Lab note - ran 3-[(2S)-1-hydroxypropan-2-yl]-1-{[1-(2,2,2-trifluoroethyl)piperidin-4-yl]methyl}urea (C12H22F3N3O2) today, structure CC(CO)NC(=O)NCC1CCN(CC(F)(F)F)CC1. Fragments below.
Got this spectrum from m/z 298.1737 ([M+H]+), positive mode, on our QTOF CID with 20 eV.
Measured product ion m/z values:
abundant, >30%	223.1060
less abundant, 5-30%	76.0761 / 180.0999 / 197.1274 / 298.1742
